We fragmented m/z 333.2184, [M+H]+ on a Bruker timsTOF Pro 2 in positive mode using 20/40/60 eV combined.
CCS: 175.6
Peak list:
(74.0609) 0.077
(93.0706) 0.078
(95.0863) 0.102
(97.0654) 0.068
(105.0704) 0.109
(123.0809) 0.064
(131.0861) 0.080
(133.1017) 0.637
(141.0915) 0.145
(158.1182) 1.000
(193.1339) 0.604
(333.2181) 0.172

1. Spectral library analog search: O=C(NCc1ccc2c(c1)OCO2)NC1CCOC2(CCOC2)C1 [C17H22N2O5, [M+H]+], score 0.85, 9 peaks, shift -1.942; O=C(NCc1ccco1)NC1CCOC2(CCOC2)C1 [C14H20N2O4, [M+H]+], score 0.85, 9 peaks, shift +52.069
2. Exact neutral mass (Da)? 332.2100
3. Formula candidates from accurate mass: C19H28N2O3 (+3.4 ppm), C14H29ClN6O (+6.0 ppm), C16H32N2O3S (-6.7 ppm); 19 CHNOPSFCl formulas within 10 ppm
4. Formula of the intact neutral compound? C19H28N2O3
5. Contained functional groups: urea; benzene ring
6. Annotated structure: Cc1cccc(C)c1CCNC(=O)NC1CCOC2(CCOC2)C1
